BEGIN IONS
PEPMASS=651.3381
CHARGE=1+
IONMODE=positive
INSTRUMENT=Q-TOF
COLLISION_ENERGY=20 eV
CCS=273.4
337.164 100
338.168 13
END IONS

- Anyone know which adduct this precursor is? [2M+Na]+
- What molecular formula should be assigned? C17H22N4O2
